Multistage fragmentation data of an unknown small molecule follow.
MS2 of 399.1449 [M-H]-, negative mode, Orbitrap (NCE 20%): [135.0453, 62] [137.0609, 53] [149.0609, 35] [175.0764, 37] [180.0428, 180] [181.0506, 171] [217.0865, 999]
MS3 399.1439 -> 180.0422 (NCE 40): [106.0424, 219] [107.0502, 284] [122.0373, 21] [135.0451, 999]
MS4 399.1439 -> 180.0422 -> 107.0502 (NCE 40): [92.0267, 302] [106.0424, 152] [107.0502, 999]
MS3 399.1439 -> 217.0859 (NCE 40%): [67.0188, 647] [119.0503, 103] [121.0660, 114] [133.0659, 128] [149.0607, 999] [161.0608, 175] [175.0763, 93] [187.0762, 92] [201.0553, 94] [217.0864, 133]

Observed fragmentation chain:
C22H23O7- -(C13H15O3)-> C9H8O4- -(C2HO3)-> C7H7O-
C22H23O7- -(C9H10O4)-> C13H13O3-
FORMULA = C22H24O7
CLASS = Organoheterocyclic compounds > Azaphilones
SMILES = C12=C(C=C(C=CC)OC1)CC(O)C(C)(OC(=O)c1c(C)cc(O)cc1OC)C2=O
NAME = Kasanosin C
